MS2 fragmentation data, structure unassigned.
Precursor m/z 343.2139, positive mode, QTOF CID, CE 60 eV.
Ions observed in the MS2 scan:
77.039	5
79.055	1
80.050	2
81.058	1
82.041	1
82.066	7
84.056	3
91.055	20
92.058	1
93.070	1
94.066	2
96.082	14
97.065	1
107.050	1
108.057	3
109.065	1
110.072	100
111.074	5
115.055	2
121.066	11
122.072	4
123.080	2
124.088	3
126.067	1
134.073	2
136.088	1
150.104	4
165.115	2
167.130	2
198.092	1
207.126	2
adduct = [M+H]+
formula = C19H26N4O2
groups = amide, benzene ring, piperidine
smiles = CC(C)c1ccccc1OCC(=O)N1CCC(c2nncn2C)CC1
name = 1-[4-(4-methyl-4H-1,2,4-triazol-3-yl)piperidin-1-yl]-2-[2-(propan-2-yl)phenoxy]ethan-1-one
